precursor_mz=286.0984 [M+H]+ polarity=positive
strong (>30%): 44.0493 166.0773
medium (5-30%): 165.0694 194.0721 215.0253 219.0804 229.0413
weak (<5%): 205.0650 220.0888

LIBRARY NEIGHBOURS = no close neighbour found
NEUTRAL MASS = 285.0920
FORMULA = C17H16ClNO
FRAGMENTS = 215.0253 C13H8ClO+; 194.0721 C11H13ClN+; 166.0773 C13H10+; 165.0694 C13H9+; 44.0493 C2H6N+
SMILES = CN1CC2c3ccccc3Oc3ccc(Cl)cc3C2C1
NAME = Asenapine
INSTRUMENT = Orbitrap ID-X
COLLISION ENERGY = NCE 60
